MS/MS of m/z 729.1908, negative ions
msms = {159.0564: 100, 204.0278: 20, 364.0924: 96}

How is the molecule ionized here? [2M-H]-. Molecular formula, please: C17H14F3N3O3. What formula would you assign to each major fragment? 204.0278 C8H5F3NO2-, 159.0564 C9H7N2O-. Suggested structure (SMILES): CC(NC(=O)c1ccc(OC(F)(F)F)cc1)c1ccc2[nH]c(=O)[nH]c2c1. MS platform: Bruker timsTOF Pro 2. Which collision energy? 40 eV. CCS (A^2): 266.7.
